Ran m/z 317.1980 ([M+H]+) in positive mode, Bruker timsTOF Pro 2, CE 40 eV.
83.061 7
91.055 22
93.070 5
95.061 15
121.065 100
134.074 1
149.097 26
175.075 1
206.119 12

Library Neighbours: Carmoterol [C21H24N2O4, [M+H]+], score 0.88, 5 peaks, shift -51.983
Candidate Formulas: C9H26ClFN8O (+1.6 ppm), C17H24N4O2 (+2.5 ppm), C16H29ClN2O2 (-3.3 ppm); 18 CHNOPSFCl formulas within 10 ppm
Formula: C17H24N4O2
Rdbe: 8
Smiles: COc1ccccc1CC(C)N(C)C(=O)NCc1cnn(C)c1
